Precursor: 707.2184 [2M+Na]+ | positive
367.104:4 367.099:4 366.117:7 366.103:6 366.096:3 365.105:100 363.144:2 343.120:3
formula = C17H18N4O2S
rdbe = 11
instrument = Bruker timsTOF Pro 2
collision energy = 20 eV
ccs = 258.6
